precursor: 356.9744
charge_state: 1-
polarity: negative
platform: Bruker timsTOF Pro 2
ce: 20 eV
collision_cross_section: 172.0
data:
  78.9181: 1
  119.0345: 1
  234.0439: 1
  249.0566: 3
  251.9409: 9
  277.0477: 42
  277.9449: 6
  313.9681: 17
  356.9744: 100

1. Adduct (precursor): [M-H]-
2. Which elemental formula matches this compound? C13H7BrN6O2
3. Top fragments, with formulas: 277.9449 C9H3BrN4O2-, 277.0477 C13H5N6O2-
4. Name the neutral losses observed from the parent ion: BrH (hydrogen bromide) to 277.0477
5. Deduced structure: O=c1[nH]c2cc(Br)cc(-c3nc(-c4cnccn4)no3)c2[nH]1
